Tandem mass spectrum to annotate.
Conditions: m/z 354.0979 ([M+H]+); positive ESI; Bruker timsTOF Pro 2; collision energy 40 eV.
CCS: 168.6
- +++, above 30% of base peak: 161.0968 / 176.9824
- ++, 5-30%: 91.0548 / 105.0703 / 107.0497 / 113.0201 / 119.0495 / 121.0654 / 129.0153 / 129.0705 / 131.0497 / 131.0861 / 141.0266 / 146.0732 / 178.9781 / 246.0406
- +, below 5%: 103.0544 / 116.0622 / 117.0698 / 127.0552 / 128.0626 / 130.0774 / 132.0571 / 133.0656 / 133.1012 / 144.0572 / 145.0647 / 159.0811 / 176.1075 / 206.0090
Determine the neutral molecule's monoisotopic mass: 353.0897
What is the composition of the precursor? C17H18F2NO3S+
Q: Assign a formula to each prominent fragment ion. 176.9824 C6H3F2O2S+; 146.0732 C10H10O+; 113.0201 C6H3F2+
Peak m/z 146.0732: C10H10O+
The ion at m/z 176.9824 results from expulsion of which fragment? C11H15NO
Which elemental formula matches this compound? C17H17F2NO3S
From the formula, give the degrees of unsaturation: 9
Which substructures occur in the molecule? methoxy; sulfonamide; benzene ring; pyrrolidine; aryl fluoride
Structure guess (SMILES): COc1ccccc1C1CCN(S(=O)(=O)c2c(F)cccc2F)C1
